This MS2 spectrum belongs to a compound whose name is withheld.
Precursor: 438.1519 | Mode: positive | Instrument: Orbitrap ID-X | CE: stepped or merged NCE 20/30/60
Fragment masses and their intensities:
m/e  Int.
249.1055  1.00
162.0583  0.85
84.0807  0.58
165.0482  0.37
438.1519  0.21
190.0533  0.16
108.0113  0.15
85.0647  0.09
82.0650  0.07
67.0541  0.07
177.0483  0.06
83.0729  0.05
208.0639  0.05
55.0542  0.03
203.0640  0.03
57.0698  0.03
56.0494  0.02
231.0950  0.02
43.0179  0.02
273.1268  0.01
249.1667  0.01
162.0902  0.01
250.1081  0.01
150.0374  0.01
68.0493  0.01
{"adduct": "[M+H]+", "formula": "C20H27N3O4S2", "smiles": "Cc1cccc2sc(N(CC3CCCO3)C(=O)C3CCN(S(C)(=O)=O)CC3)nc12"}
